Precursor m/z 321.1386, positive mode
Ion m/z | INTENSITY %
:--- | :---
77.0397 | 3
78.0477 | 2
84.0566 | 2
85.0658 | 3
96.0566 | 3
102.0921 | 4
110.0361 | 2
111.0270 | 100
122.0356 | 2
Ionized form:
[M+H]+
Formulas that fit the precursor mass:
C12H21FN4O3S (-1.6 ppm), C15H20N4O2S (+2.0 ppm), C12H18F6N2O (-3.2 ppm), C7H16F4N8O2 (-6.0 ppm), C12H24N4O2S2 (-8.6 ppm); 47 CHNOPSFCl formulas within 10 ppm
Chemical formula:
C15H20N4O2S
Precursor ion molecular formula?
C15H21N4O2S+
Which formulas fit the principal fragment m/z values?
111.0270 C6H7S+; 102.0921 C5H12NO+
Sum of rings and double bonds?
8
Predicted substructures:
urea; thiophene; pyrazole
Tentative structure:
Cc1ccc(Cn2nccc2NC(=O)NCC2CCCO2)s1
Instrument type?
Bruker timsTOF Pro 2
Energy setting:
40 eV
Collision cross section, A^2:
176.6
